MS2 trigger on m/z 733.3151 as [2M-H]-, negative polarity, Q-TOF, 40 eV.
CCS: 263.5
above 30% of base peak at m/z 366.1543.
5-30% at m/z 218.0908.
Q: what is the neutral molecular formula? C17H20F3N5O. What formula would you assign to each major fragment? 366.1543 C17H19F3N5O-.
